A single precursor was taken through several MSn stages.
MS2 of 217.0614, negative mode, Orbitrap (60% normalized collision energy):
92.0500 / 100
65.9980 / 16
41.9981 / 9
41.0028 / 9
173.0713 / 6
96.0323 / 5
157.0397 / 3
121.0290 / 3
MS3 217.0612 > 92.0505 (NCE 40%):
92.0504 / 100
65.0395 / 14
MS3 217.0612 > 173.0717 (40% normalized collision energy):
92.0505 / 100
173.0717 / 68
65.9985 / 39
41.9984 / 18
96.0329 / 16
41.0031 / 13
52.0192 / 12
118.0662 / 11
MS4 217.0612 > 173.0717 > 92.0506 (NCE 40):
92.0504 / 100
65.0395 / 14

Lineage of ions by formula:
C11H9N2O3- -(C5H3NO3)-> C6H6N-
C11H9N2O3- -(CO2)-> C10H9N2O- -(C4H3NO)-> C6H6N-
Adduct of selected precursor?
[M-H]-
What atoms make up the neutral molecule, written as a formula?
C11H10N2O3
Please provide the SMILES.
CC1=NN(c2ccc(C(=O)O)cc2)C(=O)C1
